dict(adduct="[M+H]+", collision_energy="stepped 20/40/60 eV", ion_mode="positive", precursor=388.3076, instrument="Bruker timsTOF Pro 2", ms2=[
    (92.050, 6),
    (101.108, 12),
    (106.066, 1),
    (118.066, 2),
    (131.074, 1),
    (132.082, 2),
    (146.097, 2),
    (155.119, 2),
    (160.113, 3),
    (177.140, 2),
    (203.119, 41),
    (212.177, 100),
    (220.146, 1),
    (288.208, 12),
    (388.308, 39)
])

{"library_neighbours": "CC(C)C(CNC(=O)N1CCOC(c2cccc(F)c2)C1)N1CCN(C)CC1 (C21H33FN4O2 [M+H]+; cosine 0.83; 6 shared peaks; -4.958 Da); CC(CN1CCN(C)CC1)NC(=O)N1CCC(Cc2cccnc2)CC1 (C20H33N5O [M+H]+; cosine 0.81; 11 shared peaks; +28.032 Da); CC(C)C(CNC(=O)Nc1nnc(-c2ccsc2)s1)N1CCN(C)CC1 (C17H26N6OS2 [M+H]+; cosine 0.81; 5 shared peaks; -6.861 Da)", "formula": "C22H37N5O", "precursor_ion": "C22H38N5O+", "fragments": "288.208 C17H26N3O+; 212.177 C11H22N3O+; 203.119 C12H15N2O+", "name": "N-[3-methyl-2-(4-methylpiperazin-1-yl)butyl]-4-[(pyridin-3-yl)methyl]piperidine-1-carboxamide", "smiles": "CC(C)C(CNC(=O)N1CCC(Cc2cccnc2)CC1)N1CCN(C)CC1"}
